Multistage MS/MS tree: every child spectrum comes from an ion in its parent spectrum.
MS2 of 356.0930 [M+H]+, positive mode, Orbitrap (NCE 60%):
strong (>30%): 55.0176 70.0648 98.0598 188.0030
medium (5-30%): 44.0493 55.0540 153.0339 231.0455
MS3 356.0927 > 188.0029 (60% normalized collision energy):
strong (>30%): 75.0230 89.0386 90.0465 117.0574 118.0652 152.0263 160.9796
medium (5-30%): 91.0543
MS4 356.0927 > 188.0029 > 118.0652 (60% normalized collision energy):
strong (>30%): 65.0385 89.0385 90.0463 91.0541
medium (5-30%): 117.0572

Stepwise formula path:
C16H20Cl2N3O2+ -(C8H12N2O2)-> C8H8Cl2N+ -(Cl2)-> C8H8N+
Question: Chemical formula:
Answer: C16H19Cl2N3O2
Question: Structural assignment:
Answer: O=C1CCCC(C(=O)N2CCN(c3c(Cl)cccc3Cl)CC2)N1
